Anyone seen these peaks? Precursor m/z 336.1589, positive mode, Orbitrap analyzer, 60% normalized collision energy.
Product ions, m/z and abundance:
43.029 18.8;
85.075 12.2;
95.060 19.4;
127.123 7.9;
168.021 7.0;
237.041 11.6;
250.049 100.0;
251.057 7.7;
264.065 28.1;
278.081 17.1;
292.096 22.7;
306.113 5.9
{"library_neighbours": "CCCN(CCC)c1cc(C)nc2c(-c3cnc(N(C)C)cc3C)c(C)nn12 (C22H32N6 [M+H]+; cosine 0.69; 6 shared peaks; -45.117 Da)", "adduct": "[M+NH4]+", "formula": "C21H18O3", "name": "benzyl 3-(benzyloxy)benzoate", "smiles": "O=C(OCc1ccccc1)c1cccc(OCc2ccccc2)c1"}
